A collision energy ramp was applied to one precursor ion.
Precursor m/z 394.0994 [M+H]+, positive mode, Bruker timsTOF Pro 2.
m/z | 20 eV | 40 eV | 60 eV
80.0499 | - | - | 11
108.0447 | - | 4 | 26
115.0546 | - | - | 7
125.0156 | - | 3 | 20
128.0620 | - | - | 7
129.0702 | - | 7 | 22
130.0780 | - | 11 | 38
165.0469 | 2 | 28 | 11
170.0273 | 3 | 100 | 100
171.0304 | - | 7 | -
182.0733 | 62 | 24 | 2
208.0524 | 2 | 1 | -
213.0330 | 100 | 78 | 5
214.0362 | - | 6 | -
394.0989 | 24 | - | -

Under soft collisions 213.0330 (C8H9N2O3S+) leads; under hard collisions 170.0273 (C7H8NO2S+) leads.
{"fragments": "213.0330 C8H9N2O3S+, 182.0733 C10H13ClN+, 170.0273 C7H8NO2S+, 165.0469 C10H10Cl+, 130.0780 C10H10+, 129.0702 C10H9+, 125.0156 C7H6Cl+, 108.0447 C6H6NO+", "formula": "C18H20ClN3O3S", "smiles": "CS(=O)(=O)c1cccnc1CNC(=O)N1CCC(c2cccc(Cl)c2)C1"}
